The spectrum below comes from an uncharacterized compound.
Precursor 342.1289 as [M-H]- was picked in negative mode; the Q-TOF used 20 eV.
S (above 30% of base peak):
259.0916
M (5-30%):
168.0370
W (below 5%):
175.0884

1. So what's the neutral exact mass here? 343.1354
2. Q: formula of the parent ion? C18H20N3O2S-
3. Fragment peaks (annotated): 259.0916 C14H15N2OS-, 168.0370 C7H8N2OS-
4. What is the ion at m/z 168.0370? C7H8N2OS-
5. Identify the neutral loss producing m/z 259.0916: C4H5NO
6. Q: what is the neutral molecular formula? C18H21N3O2S
7. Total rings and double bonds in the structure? 10
8. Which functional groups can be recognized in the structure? amide; urea; benzene ring; thiophene
9. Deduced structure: O=C(CNC(=O)NC1CC1)NC(Cc1ccccc1)c1cccs1
10. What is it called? 2-[(cyclopropylcarbamoyl)amino]-N-[2-phenyl-1-(thiophen-2-yl)ethyl]acetamide
